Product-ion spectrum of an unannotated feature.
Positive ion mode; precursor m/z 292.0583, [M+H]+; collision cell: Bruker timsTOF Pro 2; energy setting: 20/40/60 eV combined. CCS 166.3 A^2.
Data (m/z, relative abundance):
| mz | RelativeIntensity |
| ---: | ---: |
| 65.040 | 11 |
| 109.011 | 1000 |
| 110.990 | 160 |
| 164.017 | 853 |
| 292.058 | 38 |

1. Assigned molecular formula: C13H13N3OS2
2. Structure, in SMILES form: CCn1ccnc1SCc1ncc(-c2cccs2)o1
